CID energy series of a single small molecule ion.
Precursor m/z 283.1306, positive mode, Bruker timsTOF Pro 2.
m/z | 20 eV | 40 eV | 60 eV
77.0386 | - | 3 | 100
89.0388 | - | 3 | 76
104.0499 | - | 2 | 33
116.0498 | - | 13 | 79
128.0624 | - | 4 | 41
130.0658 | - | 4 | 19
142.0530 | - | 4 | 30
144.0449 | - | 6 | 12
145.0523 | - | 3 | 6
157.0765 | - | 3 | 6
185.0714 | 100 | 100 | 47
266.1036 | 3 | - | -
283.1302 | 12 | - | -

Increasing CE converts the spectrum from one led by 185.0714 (C11H9N2O+) to one led by 77.0386 (C6H5+).
{"adduct": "[M+H]+", "fragments": "185.0714 C11H9N2O+; 142.0530 C9H6N2+; 77.0386 C6H5+", "formula": "C14H14N6O", "smiles": "c1nnc(NC(=O)c2cn(-c3ccccc3)nc2C)n1C"}
